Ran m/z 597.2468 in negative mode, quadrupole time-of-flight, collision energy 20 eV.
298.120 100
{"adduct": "[2M-H]-", "formula": "C16H17N3O3", "fragments": "298.120 C16H16N3O3-"}
